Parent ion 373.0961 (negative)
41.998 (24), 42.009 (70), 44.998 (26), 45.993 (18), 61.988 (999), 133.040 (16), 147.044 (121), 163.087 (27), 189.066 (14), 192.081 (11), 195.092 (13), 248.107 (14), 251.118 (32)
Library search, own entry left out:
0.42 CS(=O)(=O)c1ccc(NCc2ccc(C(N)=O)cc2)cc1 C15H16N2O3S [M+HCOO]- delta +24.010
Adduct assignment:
[M+Cl]-
Proposed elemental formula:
C19H18N2O4
MS2 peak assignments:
251.118 C16H15N2O-, 147.044 C9H7O2-
What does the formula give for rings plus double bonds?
12
What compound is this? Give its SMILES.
CCC(=O)Nc1ccc(NC(=O)CC2OC(=O)c3ccccc32)cc1
MS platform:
Orbitrap ID-X
Energy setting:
60% (normalized)
